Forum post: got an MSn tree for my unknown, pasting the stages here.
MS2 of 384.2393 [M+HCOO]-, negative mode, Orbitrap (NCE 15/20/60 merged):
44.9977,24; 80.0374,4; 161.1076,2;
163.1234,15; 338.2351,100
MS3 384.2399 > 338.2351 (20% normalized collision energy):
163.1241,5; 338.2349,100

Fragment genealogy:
C21H30N5O2- -(CH2O2)-> C20H28N5-
Formula: C20H29N5
Smiles: c1cc(CNC(c2ncc[nH]2)C2CCCCC2)cc(N2CCCC2)n1
